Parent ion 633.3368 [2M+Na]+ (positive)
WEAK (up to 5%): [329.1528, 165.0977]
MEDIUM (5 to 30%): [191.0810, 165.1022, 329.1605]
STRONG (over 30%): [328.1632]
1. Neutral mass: 305.1739
2. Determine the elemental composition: C16H23N3O3
3. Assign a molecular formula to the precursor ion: C32H46N6NaO6+
4. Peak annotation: 328.1632 C16H23N3NaO3+, 191.0810 C10H11N2O2+, 165.1022 C9H13N2O+
5. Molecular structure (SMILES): COc1ccccc1CNC(=O)NCCCN1CCCC1=O
6. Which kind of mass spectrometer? Bruker timsTOF Pro 2
7. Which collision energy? 60 eV
8. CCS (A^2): 247.5
